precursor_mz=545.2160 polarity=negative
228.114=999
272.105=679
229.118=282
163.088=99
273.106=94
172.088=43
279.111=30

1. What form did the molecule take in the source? [2M-H]-
2. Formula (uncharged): C14H15N3O3
3. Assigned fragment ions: 272.105 C14H14N3O3-; 228.114 C13H14N3O-; 172.088 C10H10N3-
4. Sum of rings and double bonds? 9
5. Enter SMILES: CCC(=O)Nc1cccc(-n2ncc(C(=O)O)c2C)c1
6. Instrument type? Bruker timsTOF Pro 2
7. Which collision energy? 40 eV
8. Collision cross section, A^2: 243.3
